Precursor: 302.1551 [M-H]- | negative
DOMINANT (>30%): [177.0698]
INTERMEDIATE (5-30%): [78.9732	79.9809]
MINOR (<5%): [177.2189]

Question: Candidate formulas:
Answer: C13H23ClFN5 (-0.7 ppm), C13H25N3O3S (+2.4 ppm), C9H24F2N5O2P (-3.9 ppm), C11H22FN7S (-5.8 ppm); 19 CHNOPSFCl formulas within 10 ppm
Question: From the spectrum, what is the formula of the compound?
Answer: C13H25N3O3S
Question: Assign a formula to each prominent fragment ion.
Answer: 177.0698 C6H13N2O2S-; 79.9809 H2NO2S-; 78.9732 HNO2S-
Question: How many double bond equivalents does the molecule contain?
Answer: 3
Question: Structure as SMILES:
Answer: CC(C)=CCCNC(=O)N1CCC(CS(N)(=O)=O)CC1
Question: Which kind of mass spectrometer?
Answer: Bruker timsTOF Pro 2
Question: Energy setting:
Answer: stepped 20/40/60 eV
Question: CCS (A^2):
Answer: 181.7
